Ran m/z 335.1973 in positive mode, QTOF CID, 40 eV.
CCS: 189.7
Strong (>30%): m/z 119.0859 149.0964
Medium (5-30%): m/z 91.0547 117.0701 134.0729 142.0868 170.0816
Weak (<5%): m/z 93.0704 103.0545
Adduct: [M+H]+
Formula: C18H26N2O4
Diagnostic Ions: 91.0547 = benzyl/tropylium
Smiles: COc1ccc(C)cc1C(C)NC(=O)CCC(=O)N1CCOCC1
Name: N-[(1R)-1-(2-methoxy-5-methylphenyl)ethyl]-4-(morpholin-4-yl)-4-oxobutanamide
